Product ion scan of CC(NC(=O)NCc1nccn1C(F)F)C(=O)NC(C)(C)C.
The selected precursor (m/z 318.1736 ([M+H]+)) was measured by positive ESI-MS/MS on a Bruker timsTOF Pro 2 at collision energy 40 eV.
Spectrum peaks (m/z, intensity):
ABUNDANT: 131.0426
LESS ABUNDANT: 174.0477 / 81.0457
LOW ABUNDANCE: 148.0688 / 89.0716
